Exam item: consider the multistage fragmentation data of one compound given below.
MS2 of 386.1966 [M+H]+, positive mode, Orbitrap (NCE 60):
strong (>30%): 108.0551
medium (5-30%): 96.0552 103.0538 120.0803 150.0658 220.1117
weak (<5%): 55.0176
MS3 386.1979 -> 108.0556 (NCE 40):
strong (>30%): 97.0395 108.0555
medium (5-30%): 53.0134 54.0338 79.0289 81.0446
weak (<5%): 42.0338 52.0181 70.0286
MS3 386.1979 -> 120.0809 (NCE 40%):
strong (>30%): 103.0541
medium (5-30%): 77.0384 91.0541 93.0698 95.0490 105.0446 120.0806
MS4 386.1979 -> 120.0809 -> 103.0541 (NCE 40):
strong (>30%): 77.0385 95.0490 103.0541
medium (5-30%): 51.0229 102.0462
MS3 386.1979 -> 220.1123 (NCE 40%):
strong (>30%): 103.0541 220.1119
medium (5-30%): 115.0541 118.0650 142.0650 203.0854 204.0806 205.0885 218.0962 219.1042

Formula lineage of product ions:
C23H24N5O+ -(C18H18N2O)-> C5H6N3+
C23H24N5O+ -(C15H14N4O)-> C8H10N+ -(H3N)-> C8H7+
C23H24N5O+ -(C7H10N4O)-> C16H14N+
Molecular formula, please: C23H23N5O
Best-matching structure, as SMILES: O=C(CCNc1ncccn1)NCC(c1ccccc1)c1c[nH]c2ccccc12
